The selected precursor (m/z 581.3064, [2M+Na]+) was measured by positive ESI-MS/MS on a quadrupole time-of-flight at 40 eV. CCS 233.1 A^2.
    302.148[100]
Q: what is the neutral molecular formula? C14H21N3O3. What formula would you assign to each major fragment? 302.148 C14H21N3NaO3+. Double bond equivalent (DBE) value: 6.
